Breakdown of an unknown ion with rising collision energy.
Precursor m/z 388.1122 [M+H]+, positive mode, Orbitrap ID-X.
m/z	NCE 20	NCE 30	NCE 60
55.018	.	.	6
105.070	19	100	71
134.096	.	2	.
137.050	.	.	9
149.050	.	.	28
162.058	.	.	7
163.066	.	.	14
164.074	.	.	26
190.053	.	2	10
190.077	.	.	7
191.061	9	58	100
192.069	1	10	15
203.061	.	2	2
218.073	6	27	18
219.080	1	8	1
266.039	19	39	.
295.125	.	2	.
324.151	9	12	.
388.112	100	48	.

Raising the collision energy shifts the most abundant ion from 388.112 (C19H19FN3O3S+) to 191.061 (C10H8FN2O+).
Top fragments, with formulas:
266.039 C11H9FN3O2S+, 218.073 C11H9FN3O+, 191.061 C10H8FN2O+, 163.066 C9H8FN2+, 149.050 C8H6FN2+, 105.070 C8H9+
Assigned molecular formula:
C19H18FN3O3S
Candidate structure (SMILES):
Cc1cccc(CS(=O)(=O)N2CCc3nc4ccc(F)cn4c(=O)c3C2)c1
